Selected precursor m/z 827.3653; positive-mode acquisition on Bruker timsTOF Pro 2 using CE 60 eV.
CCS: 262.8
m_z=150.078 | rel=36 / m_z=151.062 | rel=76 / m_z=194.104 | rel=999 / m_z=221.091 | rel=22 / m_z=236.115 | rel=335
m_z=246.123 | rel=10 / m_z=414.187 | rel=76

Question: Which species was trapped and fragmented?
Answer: [2M+H]+
Question: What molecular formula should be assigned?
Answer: C17H22F3N7O2
Question: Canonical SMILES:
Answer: Cc1nn(CC(F)(F)F)c(C)c1C1COCCN1C(=O)c1nc2n(n1)CCCN2
